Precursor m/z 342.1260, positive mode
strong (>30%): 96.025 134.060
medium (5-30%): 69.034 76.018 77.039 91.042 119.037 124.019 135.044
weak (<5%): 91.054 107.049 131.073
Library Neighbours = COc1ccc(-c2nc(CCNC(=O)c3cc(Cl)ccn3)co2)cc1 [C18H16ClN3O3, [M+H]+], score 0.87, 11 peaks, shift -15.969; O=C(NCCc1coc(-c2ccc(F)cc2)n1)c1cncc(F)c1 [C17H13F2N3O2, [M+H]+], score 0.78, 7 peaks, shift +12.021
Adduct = [M+H]+
Formula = C18H16FN3O3
Fragments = 134.060 C8H8NO+; 124.019 C6H3FNO+; 119.037 C7H5NO+; 96.025 C5H3FN+; 77.039 C6H5+
Smiles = COc1ccc(-c2nc(CCNC(=O)c3cncc(F)c3)co2)cc1
Instrument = Bruker timsTOF Pro 2
Collision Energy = 60 eV
Ccs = 180.9
